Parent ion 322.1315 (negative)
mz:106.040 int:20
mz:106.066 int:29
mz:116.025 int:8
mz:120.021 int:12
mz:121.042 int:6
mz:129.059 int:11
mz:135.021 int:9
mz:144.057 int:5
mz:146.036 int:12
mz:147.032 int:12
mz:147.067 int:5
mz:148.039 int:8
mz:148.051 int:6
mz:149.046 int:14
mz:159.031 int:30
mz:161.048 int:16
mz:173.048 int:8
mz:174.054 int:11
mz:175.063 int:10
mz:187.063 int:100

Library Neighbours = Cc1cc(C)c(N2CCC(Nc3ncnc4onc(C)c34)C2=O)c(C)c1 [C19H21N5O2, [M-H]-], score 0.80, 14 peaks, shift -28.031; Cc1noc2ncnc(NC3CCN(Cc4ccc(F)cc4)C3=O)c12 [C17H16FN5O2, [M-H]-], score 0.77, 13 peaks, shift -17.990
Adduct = [M-H]-
Candidate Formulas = C14H26FNO2S2 (-0.4 ppm), C9H19ClFN9O (+0.8 ppm), C17H17N5O2 (+1.7 ppm); 35 CHNOPSFCl formulas within 10 ppm
Formula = C17H17N5O2
Precursor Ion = C17H16N5O2-
Smiles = c1cc(N2CCC(Nc3ncnc4onc(C)c34)C2=O)ccc1C
Instrument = Bruker timsTOF Pro 2
Collision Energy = 60 eV
Ccs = 182.0
